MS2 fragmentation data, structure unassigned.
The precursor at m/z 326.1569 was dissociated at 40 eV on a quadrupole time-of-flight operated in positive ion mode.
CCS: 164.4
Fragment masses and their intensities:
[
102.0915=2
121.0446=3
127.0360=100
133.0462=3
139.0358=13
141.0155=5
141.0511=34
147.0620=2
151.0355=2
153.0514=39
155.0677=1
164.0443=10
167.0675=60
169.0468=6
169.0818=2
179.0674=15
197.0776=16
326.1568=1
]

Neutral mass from [M+H]+: 326.1569 - 1.0073 = 325.1496 Da.
Of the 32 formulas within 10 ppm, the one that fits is C17H21F2NO3 (+2.1 ppm, RDBE 7).
Explained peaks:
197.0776 C11H11F2O+, loss of C6H11NO2
179.0674 C11H9F2+, loss of C6H13NO3
169.0468 C9H7F2O+, loss of C8H15NO2
167.0675 C10H9F2+, loss of C7H13NO3
164.0443 C10H6F2+, loss of C7H16NO3
153.0514 C9H7F2+, loss of C8H15NO3
141.0511 C8H7F2+, loss of C9H15NO3
139.0358 C8H5F2+, loss of C9H17NO3
127.0360 C7H5F2+, loss of C10H17NO3
Note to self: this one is C1COC(C)CN1C(=O)C1(c2ccc(F)cc2F)CCOCC1, C17H21F2NO3.
